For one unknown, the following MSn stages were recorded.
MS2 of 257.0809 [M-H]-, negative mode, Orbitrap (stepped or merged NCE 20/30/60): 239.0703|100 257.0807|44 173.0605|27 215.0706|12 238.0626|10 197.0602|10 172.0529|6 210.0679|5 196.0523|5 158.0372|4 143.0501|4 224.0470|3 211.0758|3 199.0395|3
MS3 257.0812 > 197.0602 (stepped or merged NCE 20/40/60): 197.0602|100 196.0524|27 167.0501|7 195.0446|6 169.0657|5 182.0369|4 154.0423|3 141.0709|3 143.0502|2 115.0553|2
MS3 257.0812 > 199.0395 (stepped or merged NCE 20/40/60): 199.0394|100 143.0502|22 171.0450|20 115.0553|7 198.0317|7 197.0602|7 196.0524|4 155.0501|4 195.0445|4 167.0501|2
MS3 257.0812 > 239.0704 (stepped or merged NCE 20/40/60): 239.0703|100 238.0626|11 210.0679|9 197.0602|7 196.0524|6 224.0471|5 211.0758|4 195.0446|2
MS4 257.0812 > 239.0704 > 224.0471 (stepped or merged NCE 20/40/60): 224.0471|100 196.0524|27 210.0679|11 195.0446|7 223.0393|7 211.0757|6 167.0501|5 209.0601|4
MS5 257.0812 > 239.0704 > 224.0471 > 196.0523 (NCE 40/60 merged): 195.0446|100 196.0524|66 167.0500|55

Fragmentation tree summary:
C15H13O4- -(C2H4O2)-> C13H9O2-
C15H13O4- -(C3H6O)-> C12H7O3-
C15H13O4- -(H2O)-> C15H11O3- -(CH3)-> C14H8O3- -(CO)-> C13H8O2-
formula: C15H14O4
class: Naphthols and derivatives
np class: Polyketides; Naphthalenes
name: Beijinchrome D
smiles: CC(=O)c1c(O)cc2cccc3c2c1CC(C)(O)O3
reported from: Nocardia beijingensis
